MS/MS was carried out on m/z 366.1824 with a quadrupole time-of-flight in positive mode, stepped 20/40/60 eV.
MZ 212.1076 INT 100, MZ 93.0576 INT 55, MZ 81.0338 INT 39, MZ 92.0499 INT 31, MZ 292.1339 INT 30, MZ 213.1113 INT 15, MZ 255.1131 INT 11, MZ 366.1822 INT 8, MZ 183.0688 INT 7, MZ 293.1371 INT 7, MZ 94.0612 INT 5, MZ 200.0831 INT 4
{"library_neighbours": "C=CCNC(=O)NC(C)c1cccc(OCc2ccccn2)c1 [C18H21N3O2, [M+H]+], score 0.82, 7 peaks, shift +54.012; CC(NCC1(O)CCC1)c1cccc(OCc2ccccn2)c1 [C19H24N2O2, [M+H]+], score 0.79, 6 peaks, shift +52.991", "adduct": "[M+H]+", "formula": "C21H23N3O3", "smiles": "CC(NC(=O)N(C)Cc1ccco1)c1cccc(OCc2ccccn2)c1"}
